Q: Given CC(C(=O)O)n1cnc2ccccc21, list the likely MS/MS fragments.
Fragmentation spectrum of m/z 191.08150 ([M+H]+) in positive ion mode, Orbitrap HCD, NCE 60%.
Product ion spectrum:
- strong (> 30 %): 92.04913 119.06001
- medium (5–30 %): 65.03827 118.05219 145.07567
- weak (≤ 5 %): 45.03332 131.05995
